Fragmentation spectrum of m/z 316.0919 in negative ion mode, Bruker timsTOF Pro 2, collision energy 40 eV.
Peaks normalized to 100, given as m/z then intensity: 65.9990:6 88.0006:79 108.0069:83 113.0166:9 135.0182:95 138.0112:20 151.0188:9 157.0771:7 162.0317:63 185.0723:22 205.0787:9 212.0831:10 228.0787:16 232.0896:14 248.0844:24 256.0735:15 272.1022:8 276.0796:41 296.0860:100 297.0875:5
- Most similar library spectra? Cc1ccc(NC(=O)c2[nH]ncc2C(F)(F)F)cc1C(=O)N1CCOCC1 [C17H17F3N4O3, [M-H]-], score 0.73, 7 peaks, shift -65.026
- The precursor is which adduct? [M-H]-
- Formulas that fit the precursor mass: C13H14F3N3O3 (+1.4 ppm), C9H24N3O3PS2 (-1.6 ppm), C7H15F3N7O2P (+4.7 ppm); 53 CHNOPSFCl formulas within 10 ppm
- Assigned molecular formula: C13H14F3N3O3
- Interpreted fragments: 296.0860 C13H12F2N3O3-; 276.0796 C13H11FN3O3-; 248.0844 C12H11FN3O2-; 185.0723 C11H9N2O-; 135.0182 C4H2F3N2-
- In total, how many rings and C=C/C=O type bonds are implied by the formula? 7
- Structure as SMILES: O=C(c1[nH]ncc1C(F)(F)F)N1CCC2(C(=O)O)CCCC12
